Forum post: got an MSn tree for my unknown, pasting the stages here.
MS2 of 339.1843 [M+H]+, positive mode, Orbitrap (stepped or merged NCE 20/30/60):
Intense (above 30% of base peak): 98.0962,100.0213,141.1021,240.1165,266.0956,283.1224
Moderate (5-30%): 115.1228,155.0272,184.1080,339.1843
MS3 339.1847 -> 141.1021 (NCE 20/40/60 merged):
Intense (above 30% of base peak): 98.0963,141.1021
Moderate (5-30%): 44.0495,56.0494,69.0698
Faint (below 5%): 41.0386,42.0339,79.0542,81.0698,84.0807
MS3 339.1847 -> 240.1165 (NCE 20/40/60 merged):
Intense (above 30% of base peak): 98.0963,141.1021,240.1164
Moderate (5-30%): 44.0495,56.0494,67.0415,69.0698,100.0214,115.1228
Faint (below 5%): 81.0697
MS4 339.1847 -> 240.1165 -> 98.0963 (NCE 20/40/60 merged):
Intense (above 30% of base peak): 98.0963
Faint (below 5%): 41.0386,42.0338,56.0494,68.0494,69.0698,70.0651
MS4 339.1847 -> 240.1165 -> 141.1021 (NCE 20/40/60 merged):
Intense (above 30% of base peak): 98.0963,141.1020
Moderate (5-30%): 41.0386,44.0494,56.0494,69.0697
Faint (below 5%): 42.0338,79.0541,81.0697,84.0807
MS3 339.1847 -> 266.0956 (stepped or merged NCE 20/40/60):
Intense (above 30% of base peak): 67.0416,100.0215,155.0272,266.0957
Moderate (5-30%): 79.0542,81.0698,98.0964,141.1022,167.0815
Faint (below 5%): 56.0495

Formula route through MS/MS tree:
C16H27N4O2S+ -(C9H14N2OS)-> C7H13N2O+
C16H27N4O2S+ -(C5H9NO)-> C11H18N3OS+ -(C5H6N2OS)-> C6H12N+
C16H27N4O2S+ -(C5H9NO)-> C11H18N3OS+ -(C4H5NS)-> C7H13N2O+
C16H27N4O2S+ -(C4H11N)-> C12H16N3O2S+
Formula: C16H26N4O2S
Smiles: CC(C)(C)NC(=O)N1CCC(CNC(=O)Nc2cccs2)CC1
